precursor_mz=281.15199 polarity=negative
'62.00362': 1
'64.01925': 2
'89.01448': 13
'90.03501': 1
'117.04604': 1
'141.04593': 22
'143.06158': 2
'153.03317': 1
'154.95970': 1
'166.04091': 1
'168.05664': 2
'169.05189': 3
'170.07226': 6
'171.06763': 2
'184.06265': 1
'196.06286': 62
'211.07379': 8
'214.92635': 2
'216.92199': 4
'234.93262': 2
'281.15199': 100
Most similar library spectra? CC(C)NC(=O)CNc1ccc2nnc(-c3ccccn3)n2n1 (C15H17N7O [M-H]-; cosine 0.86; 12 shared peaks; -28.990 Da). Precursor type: [M-H]-. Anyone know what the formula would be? C15H18N6. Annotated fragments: 211.07379 C10H7N6-; 196.06286 C10H6N5-; 169.05189 C9H5N4-. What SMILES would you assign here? CCC(CC)Nc1ccc2nnc(-c3ccccn3)n2n1. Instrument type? Orbitrap ID-X, MSn scans merged into one pseudo-MS2. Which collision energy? NCE 20/40/45/60 merged.
